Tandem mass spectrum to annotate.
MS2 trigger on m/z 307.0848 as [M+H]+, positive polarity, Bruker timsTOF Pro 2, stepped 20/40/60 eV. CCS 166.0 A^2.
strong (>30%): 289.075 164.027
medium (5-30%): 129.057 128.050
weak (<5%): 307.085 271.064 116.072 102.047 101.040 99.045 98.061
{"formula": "C15H15ClN2O3", "smiles": "O=C(Cc1c[nH]c2ccc(Cl)cc12)NCC1(C(=O)O)CC1"}
